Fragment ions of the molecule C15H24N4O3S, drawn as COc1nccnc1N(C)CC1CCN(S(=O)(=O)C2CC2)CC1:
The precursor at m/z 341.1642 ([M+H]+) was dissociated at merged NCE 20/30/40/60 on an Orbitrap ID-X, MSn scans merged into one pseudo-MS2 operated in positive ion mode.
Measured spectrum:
41.0385	6	C3H5+
69.0696	4	C5H9+
96.0806	4	C6H10N+
98.0962	5	C6H12N+
138.1276	28
202.0896	100	C9H16NO2S+
341.1644	12	C15H25N4O3S+
